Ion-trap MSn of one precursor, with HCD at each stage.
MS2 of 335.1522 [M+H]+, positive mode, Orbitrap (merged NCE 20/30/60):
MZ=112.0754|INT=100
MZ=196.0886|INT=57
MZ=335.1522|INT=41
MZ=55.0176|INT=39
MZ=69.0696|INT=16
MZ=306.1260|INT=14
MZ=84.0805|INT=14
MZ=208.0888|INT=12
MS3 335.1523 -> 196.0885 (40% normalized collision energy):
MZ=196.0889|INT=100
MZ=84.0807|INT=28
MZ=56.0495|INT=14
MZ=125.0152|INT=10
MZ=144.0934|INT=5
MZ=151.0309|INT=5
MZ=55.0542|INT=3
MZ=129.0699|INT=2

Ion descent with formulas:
C18H24ClN2O2+ -(C7H9NO2)-> C11H15ClN+
Q: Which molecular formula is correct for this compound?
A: C18H23ClN2O2
Q: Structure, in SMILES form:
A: c1ccc(Cl)cc1C1CCN(C(=O)C2(C)CCC(=O)NC2)CC1
